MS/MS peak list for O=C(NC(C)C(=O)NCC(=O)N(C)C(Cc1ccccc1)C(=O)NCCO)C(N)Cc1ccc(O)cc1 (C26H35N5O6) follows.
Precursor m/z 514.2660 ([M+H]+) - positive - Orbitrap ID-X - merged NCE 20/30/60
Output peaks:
453.2139	9
235.1085	7
223.1447	12
219.1134	22
207.1135	12
191.1183	11
136.0758	51
134.0965	100
